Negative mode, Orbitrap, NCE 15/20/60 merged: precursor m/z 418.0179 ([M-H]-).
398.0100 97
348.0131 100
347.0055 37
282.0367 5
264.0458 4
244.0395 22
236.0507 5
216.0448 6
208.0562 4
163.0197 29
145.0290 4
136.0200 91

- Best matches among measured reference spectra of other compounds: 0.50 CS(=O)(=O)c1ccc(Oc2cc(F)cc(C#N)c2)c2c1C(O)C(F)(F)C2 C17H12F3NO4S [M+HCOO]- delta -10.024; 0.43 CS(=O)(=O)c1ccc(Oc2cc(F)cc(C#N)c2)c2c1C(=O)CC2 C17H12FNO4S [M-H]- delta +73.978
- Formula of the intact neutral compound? C17H10F5NO4S
- Which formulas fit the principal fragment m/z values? 398.0100 C17H8F4NO4S-; 282.0367 C16H6F2NO2-; 208.0562 C14H7FN-; 163.0197 C9H4FO2-; 136.0200 C7H3FNO-
- What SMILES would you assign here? N#Cc1cc(F)cc(Oc2ccc(S(=O)(=O)C(F)F)c3c2CC(F)(F)C3O)c1
- Which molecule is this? (Rac)-PT2399
